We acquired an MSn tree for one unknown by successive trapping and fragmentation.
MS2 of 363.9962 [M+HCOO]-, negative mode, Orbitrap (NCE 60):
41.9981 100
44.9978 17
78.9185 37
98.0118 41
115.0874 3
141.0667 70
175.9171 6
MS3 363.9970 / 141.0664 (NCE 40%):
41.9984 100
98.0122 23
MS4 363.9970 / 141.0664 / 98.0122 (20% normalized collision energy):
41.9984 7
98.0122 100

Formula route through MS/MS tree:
C11H15BrN3O4S-, minus C5H6BrNO2S gives C6H9N2O2-, minus C3H7 gives C3H2N2O2-
{"formula": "C10H14BrN3O2S", "smiles": "CC(C)C(NC(=O)Nc1cscc1Br)C(N)=O"}
